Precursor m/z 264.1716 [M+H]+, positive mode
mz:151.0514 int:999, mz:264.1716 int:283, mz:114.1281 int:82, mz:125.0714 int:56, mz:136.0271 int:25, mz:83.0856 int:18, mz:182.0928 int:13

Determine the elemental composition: C14H21N3O2. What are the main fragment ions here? 151.0514 C7H7N2O2+, 125.0714 C6H9N2O+, 114.1281 C7H16N+. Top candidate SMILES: n1cccc(NC(=O)N(C)C(C)C2(C)CC2)c1OC. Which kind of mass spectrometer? Bruker timsTOF Pro 2. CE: 20 eV. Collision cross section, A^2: 238.7.
